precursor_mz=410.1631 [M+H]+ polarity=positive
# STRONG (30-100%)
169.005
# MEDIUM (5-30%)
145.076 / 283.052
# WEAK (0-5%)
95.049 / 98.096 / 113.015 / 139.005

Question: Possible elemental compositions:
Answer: C23H24ClN3O2 (+0.3 ppm), C22H24N3O3P (+0.7 ppm), C14H28N5O5PS (+2.3 ppm), C13H30ClF2N5OS2 (+2.4 ppm), C11H26F3N7O2S2 (+4.1 ppm); 68 CHNOPSFCl formulas within 5 ppm
Question: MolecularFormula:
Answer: C23H24ClN3O2
Question: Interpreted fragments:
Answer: 169.005 C8H6ClO2+; 145.076 C9H9N2+
Question: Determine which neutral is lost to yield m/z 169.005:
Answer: C15H19N3
Question: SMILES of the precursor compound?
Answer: c1(-c2ccccc2)nccn1CC1CCN(C(=O)c2cc(Cl)ccc2OC)CC1
Question: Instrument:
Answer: Orbitrap ID-X
Question: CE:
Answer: 60% (normalized)
